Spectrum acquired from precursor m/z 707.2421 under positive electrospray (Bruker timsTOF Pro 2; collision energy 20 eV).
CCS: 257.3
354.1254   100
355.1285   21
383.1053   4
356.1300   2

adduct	[2M+H]+
neutral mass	353.1176
formula	C19H16FN3O3
